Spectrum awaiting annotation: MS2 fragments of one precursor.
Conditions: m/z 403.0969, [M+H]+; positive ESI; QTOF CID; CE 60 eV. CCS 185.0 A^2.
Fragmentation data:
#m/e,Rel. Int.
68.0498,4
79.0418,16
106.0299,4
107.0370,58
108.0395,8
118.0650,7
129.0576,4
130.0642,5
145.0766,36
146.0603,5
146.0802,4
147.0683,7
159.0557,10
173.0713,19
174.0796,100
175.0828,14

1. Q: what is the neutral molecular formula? C19H18N2O6S
2. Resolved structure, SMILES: Cc1cc(S(=O)(=O)Nc2ccc3oc(C4CC4)nc3c2)ccc1OCC(=O)O
